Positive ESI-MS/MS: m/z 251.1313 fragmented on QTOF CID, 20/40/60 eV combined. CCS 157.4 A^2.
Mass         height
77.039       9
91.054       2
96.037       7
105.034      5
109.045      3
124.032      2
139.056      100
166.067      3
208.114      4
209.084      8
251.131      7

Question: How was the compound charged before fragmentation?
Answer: [M+H]+
Question: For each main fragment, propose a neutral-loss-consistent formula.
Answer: 209.084 C9H10FN4O+; 139.056 C8H8FO+; 105.034 C7H5O+; 96.037 C6H5F+; 77.039 C6H5+
Question: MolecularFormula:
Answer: C12H15FN4O
Question: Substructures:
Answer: methoxy; benzene ring; aryl fluoride
Question: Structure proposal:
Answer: c1cc(OC)c(F)cc1Cc1nnnn1CCC
Question: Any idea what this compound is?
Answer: 5-[(3-fluoro-4-methoxyphenyl)methyl]-1-propyl-1H-1,2,3,4-tetrazole
